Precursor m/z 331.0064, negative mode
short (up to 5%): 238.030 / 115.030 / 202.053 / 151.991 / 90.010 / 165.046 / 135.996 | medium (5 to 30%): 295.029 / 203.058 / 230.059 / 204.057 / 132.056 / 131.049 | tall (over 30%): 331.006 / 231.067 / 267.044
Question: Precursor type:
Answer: [M-H]-
Question: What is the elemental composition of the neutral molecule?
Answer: C14H9ClN4O2S
Question: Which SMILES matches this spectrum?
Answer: N#Cc1ccc(S(=O)(=O)Nc2cccc3[nH]ncc23)c(Cl)c1
Question: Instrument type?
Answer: Bruker timsTOF Pro 2
Question: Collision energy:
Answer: stepped 20/40/60 eV
Question: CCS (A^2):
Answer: 169.1
